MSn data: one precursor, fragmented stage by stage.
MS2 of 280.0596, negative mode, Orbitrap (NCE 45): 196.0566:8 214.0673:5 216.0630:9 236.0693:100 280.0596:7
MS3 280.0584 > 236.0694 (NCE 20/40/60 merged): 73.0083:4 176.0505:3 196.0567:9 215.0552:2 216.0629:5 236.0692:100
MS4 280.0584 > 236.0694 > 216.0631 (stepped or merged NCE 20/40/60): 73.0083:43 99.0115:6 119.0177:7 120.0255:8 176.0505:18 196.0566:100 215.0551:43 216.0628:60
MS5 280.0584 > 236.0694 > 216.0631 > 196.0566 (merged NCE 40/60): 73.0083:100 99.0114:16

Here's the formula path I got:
C14H9F3NO2- -(CO2)-> C13H9F3N- -(FH)-> C13H8F2N- -(FH)-> C13H7FN-
Q: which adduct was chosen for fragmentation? [M-H]-
Predicted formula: C14H10F3NO2
Deduced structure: O=C(O)c1ccc(Nc2ccc(C(F)(F)F)cc2)cc1
